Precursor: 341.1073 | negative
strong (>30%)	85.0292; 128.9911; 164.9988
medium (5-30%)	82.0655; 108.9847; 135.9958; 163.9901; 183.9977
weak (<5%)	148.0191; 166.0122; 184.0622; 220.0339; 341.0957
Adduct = [M-H]-
Formula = C16H20ClFN2O3
Precursor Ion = C16H19ClFN2O3-
Fragments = 135.9958 C7H3ClN-, 128.9911 C6H3ClF-, 85.0292 C4H5O2-
Rdbe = 7
Smiles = CC1CN(C(=O)NCc2ccc(Cl)cc2F)CC2(CCOC2)O1
Instrument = Bruker timsTOF Pro 2
Collision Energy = 40 eV
Ccs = 182.9
